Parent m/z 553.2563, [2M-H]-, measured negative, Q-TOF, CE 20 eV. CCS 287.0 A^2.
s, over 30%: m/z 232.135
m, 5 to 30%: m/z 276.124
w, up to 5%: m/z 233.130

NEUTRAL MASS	277.1314
PRECURSOR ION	C30H37N2O8-
FRAGMENTS	276.124 C15H18NO4-; 232.135 C14H18NO2-
FORMULA	C15H19NO4
RDBE	7
GROUPS	carboxylic acid; amide; benzene ring
SMILES	O=C(O)Cc1ccc(NC(=O)CC2CCOCC2)cc1
